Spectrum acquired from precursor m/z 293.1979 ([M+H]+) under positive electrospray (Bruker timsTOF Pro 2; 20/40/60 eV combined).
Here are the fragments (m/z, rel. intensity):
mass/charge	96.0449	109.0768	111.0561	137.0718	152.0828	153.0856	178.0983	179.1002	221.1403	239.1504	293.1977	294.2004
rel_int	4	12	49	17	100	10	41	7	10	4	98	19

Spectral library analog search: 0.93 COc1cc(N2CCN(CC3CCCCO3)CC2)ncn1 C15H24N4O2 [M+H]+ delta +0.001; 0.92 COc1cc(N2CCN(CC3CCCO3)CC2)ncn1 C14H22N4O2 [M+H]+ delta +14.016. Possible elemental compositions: C15H24N4O2 (+2.4 ppm), C15H32OS2 (+4.0 ppm), C10H25ClN8 (+5.3 ppm), C14H28O6 (+7.0 ppm), C8H21FN10O (+7.7 ppm); 10 CHNOPSFCl formulas within 10 ppm. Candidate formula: C15H24N4O2. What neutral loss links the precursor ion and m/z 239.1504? C4H6. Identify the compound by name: 4-[4-(2-cyclobutoxyethyl)piperazin-1-yl]-6-methoxypyrimidine. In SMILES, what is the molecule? COc1cc(N2CCN(CCOC3CCC3)CC2)ncn1.
